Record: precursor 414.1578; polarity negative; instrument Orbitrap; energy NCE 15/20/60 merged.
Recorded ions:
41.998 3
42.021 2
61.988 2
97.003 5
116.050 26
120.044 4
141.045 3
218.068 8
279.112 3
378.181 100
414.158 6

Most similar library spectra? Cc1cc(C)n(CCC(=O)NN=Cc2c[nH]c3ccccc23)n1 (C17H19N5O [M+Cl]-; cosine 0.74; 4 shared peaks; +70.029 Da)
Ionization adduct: [M+Cl]-
Formula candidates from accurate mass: C17H26ClN7O (-0.9 ppm), C15H30N3O6P (+3.1 ppm), C22H25N3O3 (-3.1 ppm), C19H35Cl2NS (+4.4 ppm); 29 CHNOPSFCl formulas within 5 ppm
Candidate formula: C22H25N3O3
What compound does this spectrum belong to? EiM08-08769
Q: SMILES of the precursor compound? COc1ccc(CNC(=O)C(NC(=O)c2cc3ccccc3[nH]2)C(C)C)cc1
